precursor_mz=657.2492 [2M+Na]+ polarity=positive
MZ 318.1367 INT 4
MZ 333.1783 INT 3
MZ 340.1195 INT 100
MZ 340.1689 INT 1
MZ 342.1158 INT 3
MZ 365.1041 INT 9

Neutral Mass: 317.1297
Formula: C14H23NO5S
Instrument: Bruker timsTOF Pro 2
Collision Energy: 20 eV
Ccs: 243.3
